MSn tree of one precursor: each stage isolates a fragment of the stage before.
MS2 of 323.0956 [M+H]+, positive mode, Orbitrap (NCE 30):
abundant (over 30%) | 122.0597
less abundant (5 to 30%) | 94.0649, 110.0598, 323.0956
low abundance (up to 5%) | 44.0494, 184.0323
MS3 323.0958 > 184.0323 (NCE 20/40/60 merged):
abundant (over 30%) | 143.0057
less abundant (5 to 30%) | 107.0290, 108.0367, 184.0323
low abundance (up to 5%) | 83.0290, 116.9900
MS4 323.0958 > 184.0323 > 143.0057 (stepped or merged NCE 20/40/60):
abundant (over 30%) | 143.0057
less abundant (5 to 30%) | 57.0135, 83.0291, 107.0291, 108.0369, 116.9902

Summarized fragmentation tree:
C16H17ClFN2O2+ -(C7H9NO2)-> C9H8ClFN+ -(C2H3N)-> C7H5ClF+
FORMULA: C16H16ClFN2O2
SMILES: c1(F)cccc(Cl)c1CC(=O)N(C)Cc1cccnc1OC
NAME: 2-(2-CHLORO-6-FLUOROPHENYL)-N-[(2-METHOXYPYRIDIN-3-YL)METHYL]-N-METHYLACETAMIDE
